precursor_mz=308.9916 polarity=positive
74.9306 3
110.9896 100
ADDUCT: [M+H]+
FORMULA: C13H9ClN2OS2
PRECURSOR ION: C13H10ClN2OS2+
RDBE: 10
SMILES: Cc1cc(Cl)cc2sc(NC(=O)c3cccs3)nc12
INSTRUMENT: Orbitrap ID-X
COLLISION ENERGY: NCE 60%
